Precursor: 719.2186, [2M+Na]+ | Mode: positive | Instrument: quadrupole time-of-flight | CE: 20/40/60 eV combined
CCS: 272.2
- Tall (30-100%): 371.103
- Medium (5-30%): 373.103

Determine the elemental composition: C17H20N2O4S. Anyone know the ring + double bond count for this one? 9.
